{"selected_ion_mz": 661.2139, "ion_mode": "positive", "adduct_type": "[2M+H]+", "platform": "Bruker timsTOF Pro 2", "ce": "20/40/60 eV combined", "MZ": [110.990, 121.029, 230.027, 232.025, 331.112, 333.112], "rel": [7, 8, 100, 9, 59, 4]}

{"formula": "C17H18N2O3S", "smiles": "C(=O)(Nc1ccc(C(=O)NC2CCOCC2)cc1)c1ccsc1"}
